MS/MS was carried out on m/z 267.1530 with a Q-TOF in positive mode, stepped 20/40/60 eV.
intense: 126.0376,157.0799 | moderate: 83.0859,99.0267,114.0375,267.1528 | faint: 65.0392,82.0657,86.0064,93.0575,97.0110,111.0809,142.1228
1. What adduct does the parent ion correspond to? [M+H]+
2. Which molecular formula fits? C14H22N2OS
3. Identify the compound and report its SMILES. CCc1cnc(CN(C)C(=O)CC2CCCC2)s1
